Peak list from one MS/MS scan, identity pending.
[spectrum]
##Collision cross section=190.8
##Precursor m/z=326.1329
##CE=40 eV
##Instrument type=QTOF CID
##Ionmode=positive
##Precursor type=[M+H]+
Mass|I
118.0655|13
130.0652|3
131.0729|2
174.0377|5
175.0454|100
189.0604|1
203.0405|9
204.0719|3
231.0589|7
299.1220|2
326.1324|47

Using [M+H]+, the arithmetic 326.1329 - 1.0073 gives 325.1256 Da for M.
Elemental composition C18H19N3OS (+2.3 ppm, RDBE 11), picked from 46 formulas within 10 ppm.
The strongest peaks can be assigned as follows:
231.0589 C12H11N2OS+, loss of C6H9N
204.0719 C11H12N2S+, loss of C7H8NO
203.0405 C11H9NOS+, loss of C7H11N2
175.0454 C10H9NS+, loss of C8H11N2O
174.0377 C10H8NS+, loss of C8H12N2O
Which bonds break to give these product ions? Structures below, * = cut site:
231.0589 *CNC(=O)c1ccc(-c2ccncc2C)s1
203.0405 *C(=O)c1ccc(-c2ccncc2C)s1
175.0454 *c1ccc(-c2ccncc2C)s1
174.0377 *c1ccc(-c2ccncc2C)s1
Structure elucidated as Cc1cnccc1-c1ccc(C(=O)NCC2(C#N)CCCC2)s1; its formula is C18H19N3OS.
Isomeric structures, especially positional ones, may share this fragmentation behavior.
